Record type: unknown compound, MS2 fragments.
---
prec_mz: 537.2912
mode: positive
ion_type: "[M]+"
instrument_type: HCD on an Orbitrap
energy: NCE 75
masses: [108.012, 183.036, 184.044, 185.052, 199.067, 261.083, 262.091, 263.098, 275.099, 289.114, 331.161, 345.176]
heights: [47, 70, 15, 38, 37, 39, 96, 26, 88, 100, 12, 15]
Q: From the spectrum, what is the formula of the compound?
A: C36H42O2P+
Q: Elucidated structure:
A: CC1=C(C)C(=O)C(CCCCCCCCCC[P+](c2ccccc2)(c2ccccc2)c2ccccc2)=CC1=O
Q: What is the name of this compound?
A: SKQ-1 ion
